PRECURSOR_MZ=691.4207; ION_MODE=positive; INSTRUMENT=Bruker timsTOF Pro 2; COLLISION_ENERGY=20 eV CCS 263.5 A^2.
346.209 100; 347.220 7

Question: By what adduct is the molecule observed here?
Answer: [2M+H]+
Question: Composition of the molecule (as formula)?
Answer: C19H27N3O3
Question: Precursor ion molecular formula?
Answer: C38H55N6O6+
Question: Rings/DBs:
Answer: 8
